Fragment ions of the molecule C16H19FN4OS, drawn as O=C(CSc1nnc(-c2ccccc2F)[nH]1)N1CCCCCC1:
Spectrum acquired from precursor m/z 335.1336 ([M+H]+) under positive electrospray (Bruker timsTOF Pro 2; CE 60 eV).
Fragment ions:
mz,intensity,formula
98.0974,11,C6H12N+
100.1130,19,C6H14N+
102.0347,26,
121.0334,37,
122.0410,100,
164.0632,32,C8H7FN3+
179.0079,20,C8H4FN2S+
208.0349,44,C9H7FN3S+
CCS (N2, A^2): 177.4
